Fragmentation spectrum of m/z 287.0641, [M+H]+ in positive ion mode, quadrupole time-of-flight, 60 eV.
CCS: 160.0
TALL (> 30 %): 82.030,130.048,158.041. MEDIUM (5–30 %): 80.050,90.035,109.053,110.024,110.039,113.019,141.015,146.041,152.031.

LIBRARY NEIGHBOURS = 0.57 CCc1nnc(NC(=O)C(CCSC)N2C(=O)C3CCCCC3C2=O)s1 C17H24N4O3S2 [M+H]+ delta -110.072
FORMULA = C12H9F3N2O3
SMILES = o1ccc(CC(=O)Nc2ccc(O)c(C(F)(F)F)c2)n1
